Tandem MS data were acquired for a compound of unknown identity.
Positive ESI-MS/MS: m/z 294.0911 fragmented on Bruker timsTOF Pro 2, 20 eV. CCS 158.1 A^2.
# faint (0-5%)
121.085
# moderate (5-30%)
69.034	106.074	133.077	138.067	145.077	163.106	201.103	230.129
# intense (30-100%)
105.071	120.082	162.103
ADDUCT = [M+H]+
FORMULA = C13H15N3O3S
SMILES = Cc1cccc(CS(=O)(=O)Nc2noc(C3CC3)n2)c1
